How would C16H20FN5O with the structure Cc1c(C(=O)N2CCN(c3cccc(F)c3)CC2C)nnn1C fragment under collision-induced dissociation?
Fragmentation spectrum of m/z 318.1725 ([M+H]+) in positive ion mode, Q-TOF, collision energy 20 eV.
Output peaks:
intense [> 30 %]	98.0603	167.0930	318.1727
moderate [5–30 %]	96.0810	112.0763	124.0509	176.0872	181.1088	191.0980	193.1127	219.0929	261.1148
